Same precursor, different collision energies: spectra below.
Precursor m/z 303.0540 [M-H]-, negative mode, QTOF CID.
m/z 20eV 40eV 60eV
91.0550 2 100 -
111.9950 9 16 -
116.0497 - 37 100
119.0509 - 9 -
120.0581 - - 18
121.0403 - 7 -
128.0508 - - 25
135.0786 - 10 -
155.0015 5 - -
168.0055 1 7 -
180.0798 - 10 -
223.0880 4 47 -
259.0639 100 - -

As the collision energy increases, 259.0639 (C14H12ClN2O-) gives way to 116.0497 (C8H6N-) as the dominant ion.
Formula	C15H13ClN2O3
Smiles	c1cccc(CC(NC(=O)c2cc(Cl)ccn2)C(=O)O)c1
